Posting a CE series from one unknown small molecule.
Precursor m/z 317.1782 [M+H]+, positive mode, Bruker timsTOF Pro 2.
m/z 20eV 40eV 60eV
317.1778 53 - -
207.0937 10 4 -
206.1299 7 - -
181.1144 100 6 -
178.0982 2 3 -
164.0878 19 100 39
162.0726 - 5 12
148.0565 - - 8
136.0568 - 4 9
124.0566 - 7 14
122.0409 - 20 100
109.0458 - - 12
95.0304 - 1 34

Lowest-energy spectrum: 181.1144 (C10H14FN2+) on top. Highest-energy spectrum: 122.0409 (C7H5FN+) on top.
1. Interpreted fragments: 181.1144 C10H14FN2+, 164.0878 C10H11FN+, 162.0726 C10H9FN+, 124.0566 C7H7FN+, 122.0409 C7H5FN+, 109.0458 C7H6F+, 95.0304 C6H4F+
2. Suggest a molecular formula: C17H21FN4O
3. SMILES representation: N#CC1(CNC(=O)NC2CCN(c3ccccc3F)C2)CCC1
4. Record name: 3-[(1-cyanocyclobutyl)methyl]-1-[1-(2-fluorophenyl)pyrrolidin-3-yl]urea
